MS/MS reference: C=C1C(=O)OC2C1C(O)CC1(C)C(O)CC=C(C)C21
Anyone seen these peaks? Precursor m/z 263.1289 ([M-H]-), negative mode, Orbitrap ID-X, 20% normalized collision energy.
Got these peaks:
Major (over 30%): 219.1380 / 263.1273. Moderate (5 to 30%): 190.0993 / 201.1277 / 245.1169.
